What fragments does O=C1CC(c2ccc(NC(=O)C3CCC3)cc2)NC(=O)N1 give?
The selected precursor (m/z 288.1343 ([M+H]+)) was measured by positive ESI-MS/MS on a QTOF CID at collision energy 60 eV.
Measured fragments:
77.0393 6 C6H5+
91.0553 44 C7H7+
103.0550 8 C8H7+
117.0581 27 C8H7N+
118.0659 100 C8H8N+
120.0451 7 C7H6NO+
120.0813 10 C8H10N+
146.0604 28 C9H8NO+
Ion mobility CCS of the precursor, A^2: 177.8
